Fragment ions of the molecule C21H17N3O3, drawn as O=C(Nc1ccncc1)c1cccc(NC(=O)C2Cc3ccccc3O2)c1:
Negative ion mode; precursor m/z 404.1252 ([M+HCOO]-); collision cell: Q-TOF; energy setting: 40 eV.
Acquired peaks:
119.0502 6 C8H7O-
169.0766 10 C11H9N2-
212.0831 100 C12H10N3O-
238.0638 3 C13H8N3O2-
358.1202 19 C21H16N3O3-
